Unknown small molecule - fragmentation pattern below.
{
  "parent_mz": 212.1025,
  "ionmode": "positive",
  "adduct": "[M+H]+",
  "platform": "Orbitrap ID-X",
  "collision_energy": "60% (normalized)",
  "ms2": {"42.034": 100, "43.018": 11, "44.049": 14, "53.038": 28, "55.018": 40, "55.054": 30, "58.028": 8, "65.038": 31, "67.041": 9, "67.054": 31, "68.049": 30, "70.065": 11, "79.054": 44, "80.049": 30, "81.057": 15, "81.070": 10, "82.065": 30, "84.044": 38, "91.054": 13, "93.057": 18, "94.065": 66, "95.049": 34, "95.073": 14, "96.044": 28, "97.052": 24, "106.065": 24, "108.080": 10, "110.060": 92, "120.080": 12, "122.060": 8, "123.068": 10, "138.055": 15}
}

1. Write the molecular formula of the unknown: C9H13N3O3
2. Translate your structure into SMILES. Cn1cc(C2OCCCC2C(=O)O)nn1
